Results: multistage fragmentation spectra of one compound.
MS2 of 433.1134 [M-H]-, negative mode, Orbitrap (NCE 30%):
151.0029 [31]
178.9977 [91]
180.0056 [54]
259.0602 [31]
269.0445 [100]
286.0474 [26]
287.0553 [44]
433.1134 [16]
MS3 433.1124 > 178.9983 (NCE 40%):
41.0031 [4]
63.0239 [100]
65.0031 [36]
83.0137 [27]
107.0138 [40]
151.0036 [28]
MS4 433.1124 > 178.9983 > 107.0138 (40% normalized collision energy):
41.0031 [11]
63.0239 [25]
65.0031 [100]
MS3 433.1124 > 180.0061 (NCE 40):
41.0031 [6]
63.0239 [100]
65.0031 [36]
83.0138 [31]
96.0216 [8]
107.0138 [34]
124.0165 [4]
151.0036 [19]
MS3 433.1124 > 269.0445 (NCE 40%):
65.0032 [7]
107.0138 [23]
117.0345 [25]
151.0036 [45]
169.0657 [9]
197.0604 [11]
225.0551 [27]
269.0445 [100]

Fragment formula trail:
C21H21O10- -(C13H18O5)-> C8H3O5- -(C2O3)-> C6H3O2-
C21H21O10- -(C13H17O5)-> C8H4O5-
C21H21O10- -(C6H12O5)-> C15H9O5-
Which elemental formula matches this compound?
C21H22O10
Compound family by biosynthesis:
Shikimates and Phenylpropanoids; Flavonoids; Dihydroflavonols
Which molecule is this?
Isoengeletin
Elucidated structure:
CC1OC(OC2C(=O)c3c(O)cc(O)cc3OC2c2ccc(O)cc2)C(O)C(O)C1O
